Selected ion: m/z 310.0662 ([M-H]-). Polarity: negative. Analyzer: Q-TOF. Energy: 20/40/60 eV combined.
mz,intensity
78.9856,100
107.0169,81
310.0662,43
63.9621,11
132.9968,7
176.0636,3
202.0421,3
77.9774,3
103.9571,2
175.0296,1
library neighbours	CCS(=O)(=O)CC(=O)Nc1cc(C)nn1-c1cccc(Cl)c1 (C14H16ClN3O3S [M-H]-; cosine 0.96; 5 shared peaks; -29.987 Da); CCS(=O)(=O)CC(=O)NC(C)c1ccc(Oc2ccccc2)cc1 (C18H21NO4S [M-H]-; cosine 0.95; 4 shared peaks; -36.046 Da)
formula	C13H14FN3O3S
smiles	CCS(=O)(=O)CC(=O)Nc1ccc(-n2cccn2)c(F)c1
